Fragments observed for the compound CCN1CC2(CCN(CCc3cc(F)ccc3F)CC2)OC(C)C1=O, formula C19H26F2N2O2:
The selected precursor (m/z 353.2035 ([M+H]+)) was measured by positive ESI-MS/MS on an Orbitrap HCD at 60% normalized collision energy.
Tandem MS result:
strong (>30%): 121.0448 [C8H6F+] 141.0512 [C8H7F2+]
medium (5-30%): 91.0541 [C7H7+] 96.0807 [C6H10N+] 112.1120 [C7H14N+] 119.0491 [C8H7O+] 129.0448 170.0780 [C9H10F2N+]
weak (<5%): 58.0650 [C3H8N+] 70.0649 [C4H8N+] 110.0964 [C7H12N+] 124.1121 [C8H14N+] 236.1258 [C14H16F2N+] 353.2055 [C19H27F2N2O2+]
